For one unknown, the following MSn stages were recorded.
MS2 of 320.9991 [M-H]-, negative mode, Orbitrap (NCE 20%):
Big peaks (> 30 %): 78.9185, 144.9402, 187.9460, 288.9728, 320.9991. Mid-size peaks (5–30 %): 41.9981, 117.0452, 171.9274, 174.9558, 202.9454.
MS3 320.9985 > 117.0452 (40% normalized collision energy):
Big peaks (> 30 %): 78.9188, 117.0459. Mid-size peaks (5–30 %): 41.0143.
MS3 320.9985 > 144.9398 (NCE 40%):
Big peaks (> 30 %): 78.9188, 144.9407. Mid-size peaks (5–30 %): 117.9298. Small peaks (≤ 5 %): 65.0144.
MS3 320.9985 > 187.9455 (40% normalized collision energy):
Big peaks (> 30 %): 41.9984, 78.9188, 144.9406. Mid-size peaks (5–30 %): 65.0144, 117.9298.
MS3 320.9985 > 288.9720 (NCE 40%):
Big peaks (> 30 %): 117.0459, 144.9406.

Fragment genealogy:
C12H10BrN4O2- -(C5H5BrN2O2)-> C7H5N2-
C12H10BrN4O2- -(C9H8N2O2)-> C3H2BrN2-
C12H10BrN4O2- -(C8H7NO)-> C4H3BrN3O-
C12H10BrN4O2- -(CH4O)-> C11H6BrN4O-
{"formula": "C12H11BrN4O2", "smiles": "COc1ccccc1C=NNC(=O)c1[nH]ncc1Br", "name": "4-bromo-N'-(2-methoxybenzylidene)-1H-pyrazole-5-carbohydrazide"}
